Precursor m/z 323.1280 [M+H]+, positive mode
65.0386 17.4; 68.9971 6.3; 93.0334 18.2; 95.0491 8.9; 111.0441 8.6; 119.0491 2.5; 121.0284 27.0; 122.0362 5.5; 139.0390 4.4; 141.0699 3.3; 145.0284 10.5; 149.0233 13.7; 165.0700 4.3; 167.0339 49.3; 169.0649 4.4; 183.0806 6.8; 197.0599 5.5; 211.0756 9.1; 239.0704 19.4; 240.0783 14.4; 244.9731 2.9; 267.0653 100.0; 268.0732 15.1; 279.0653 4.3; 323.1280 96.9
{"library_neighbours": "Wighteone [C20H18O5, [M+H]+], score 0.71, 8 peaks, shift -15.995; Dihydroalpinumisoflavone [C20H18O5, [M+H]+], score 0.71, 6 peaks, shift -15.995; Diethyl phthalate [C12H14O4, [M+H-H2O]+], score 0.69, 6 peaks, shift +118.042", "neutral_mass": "322.1205", "formula": "C20H18O4", "np_class": "Shikimates and Phenylpropanoids / Flavonoids / Flavones", "groups": "phenol; benzene ring; prenyl", "smiles": "CC(C)=CCc1cc2c(=O)cc(-c3ccc(O)cc3)oc2cc1O", "name": "Licoflavone A", "main_family": "Fabaceae", "instrument": "Orbitrap ID-X", "collision_energy": "merged NCE 20/45/60"}
